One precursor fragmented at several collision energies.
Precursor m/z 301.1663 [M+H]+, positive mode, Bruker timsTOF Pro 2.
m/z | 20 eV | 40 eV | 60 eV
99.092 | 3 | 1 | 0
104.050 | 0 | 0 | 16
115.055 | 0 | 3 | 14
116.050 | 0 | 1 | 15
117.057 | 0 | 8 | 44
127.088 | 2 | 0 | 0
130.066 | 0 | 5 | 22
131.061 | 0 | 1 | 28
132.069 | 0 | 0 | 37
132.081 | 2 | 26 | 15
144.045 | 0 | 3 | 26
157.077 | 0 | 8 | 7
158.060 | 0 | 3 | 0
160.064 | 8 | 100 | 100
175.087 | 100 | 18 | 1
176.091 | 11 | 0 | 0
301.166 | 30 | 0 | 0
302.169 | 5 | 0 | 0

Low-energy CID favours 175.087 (C10H11N2O+), whereas high-energy CID favours 160.064 (C9H8N2O+).
1. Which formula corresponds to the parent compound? C16H20N4O2
2. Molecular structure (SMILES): CCCCc1noc(CNc2cccc3c2CCNC3=O)n1
